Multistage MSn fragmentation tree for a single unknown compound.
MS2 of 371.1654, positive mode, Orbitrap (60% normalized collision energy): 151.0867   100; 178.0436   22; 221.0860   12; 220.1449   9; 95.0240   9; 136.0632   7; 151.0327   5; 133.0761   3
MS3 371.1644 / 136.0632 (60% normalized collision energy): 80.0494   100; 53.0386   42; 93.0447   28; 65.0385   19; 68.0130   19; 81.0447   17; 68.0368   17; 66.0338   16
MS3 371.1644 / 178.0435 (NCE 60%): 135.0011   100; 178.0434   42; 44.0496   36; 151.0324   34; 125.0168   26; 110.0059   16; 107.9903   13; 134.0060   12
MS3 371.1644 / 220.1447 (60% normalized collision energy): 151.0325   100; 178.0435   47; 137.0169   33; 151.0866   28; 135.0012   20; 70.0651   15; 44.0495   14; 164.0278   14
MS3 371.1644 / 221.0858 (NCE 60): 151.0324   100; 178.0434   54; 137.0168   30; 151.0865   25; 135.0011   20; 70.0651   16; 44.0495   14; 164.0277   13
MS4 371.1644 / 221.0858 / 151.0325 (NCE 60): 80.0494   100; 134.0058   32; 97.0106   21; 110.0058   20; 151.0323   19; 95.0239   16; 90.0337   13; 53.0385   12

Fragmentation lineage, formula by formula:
C18H23N6OS+, minus C11H15N4S gives C7H8N2O+
C18H23N6OS+, minus C10H15N3O gives C8H8N3S+
C18H23N6OS+, minus C6H5N3S gives C12H18N3O+
C18H23N6OS+, minus C8H10N2O gives C10H13N4S+
Adduct: [M+H]+
Formula: C18H22N6OS
Smiles: CC(C)(C)c1[nH]ncc1C(=O)N1CCN(c2ncnc3sccc23)CC1
